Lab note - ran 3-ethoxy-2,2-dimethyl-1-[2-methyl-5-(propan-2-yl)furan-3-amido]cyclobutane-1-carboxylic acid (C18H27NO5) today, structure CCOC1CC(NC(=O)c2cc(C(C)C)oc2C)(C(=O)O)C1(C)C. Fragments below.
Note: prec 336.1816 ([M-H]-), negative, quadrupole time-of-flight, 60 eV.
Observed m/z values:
123.082 100
161.048 41
107.051 33
122.061 27
121.066 25
176.071 23
160.041 22
149.048 21
81.035 14
108.046 12
95.050 8
106.044 8
120.046 7
134.064 5
121.055 5
108.022 5
